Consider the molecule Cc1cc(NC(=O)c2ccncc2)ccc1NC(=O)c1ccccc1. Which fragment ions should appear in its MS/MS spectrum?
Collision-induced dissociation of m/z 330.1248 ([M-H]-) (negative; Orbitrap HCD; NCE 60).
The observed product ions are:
m/z        相対強度
---------------------
41.998     26
78.034     6
147.056    20
173.035    58
208.076    25
209.072    4
224.094    5
225.090    23
233.071    100
238.062    4
251.082    82
252.077    6
